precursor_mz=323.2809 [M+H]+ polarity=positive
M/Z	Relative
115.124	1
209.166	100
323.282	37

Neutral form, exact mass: 322.2733
Possible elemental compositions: C18H34N4O (+1.1 ppm), C15H35FN4O2 (-2.4 ppm), C11H31FN10 (+5.9 ppm)
Based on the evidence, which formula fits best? C18H34N4O
Which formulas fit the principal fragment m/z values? 209.166 C12H21N2O+
Common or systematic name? rac-3-[(1R,2R)-2-aminocyclohexyl]-1-[1-(1-cyclobutylpiperidin-3-yl)ethyl]urea
Proposed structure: CC(NC(=O)NC1CCCCC1N)C1CCCN(C2CCC2)C1
Instrument: Bruker timsTOF Pro 2
Energy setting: 20 eV
Collision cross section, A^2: 180.1
